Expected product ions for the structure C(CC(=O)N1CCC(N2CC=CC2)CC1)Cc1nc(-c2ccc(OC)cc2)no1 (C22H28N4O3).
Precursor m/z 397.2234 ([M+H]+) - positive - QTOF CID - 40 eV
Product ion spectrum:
MEDIUM, 5-30%	82.0658 [C5H8N+] 108.0820 [C7H10N+] 110.0609 [C6H8NO+] 128.0718 132.0818 [C9H10N+] 134.0977 [C9H12N+] 151.1240 [C9H15N2+] 164.1078 [C10H14NO+] 166.0878
LARGE, 30-100%	84.0815 [C5H10N+] 122.0973 [C8H12N+] 138.0923 [C8H12NO+] 149.0721 [C8H9N2O+] 154.0872 182.1186 189.1395 [C12H17N2+] 203.0825 [C11H11N2O2+] 217.0984 [C12H13N2O2+] 245.0930 [C13H13N2O3+] 249.1607
